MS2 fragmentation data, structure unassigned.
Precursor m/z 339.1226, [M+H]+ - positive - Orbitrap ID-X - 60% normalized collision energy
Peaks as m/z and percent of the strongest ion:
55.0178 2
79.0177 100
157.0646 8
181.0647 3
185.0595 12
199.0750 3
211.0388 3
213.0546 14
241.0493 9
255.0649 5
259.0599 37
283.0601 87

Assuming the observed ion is [M+H]+, M is 339.1226 - 1.0073 = 338.1153 Da.
Filtering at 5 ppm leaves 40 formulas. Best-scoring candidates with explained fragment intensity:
C20H18O5 -0.3 ppm, 100%
C18H20F2O2S +0.3 ppm, 100%
C11H20FN4O5P -0.6 ppm, 97%
C10H16F2N6O5 +0.9 ppm, 100%
Fragment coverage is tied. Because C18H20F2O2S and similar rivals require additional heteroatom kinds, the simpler C20H18O5 is chosen (-0.3 ppm; RDBE 12).
So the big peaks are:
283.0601 C16H11O5+, loss of butene (C4H8)
255.0649 C15H11O4+, loss of C5H8O
241.0493 C14H9O4+, loss of C6H10O
213.0546 C13H9O3+, loss of C7H10O2
199.0750 C13H11O2+, loss of C7H8O3
185.0595 C12H9O2+, loss of C8H10O3
181.0647 C13H9O+, loss of C7H10O4
Likely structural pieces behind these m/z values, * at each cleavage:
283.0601 *Cc1c(O)cc(O)c2c(=O)c(-c3ccc(O)cc3)coc12
Assigned: Lupiwighteone / C20H18O5 / CC(C)=CCc1c(O)cc(O)c2c(=O)c(-c3ccc(O)cc3)coc12
Closely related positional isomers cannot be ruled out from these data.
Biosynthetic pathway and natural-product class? Shikimates and Phenylpropanoids; Isoflavonoids; Isoflavones
